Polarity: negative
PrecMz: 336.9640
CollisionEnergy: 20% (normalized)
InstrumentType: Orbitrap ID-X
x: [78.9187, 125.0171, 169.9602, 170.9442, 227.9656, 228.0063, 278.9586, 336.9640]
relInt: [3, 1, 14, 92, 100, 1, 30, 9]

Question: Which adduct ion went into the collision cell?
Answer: [M-H]-
Question: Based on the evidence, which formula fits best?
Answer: C13H11BrN2O2S
Question: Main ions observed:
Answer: 227.9656 C8H7BrNO2-, 170.9442 C6H4BrO-, 78.9187 Br-
Question: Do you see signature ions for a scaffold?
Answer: 78.9187 = bromide
Question: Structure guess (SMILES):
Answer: O=C(COc1cccc(Br)c1)NN=Cc1cccs1
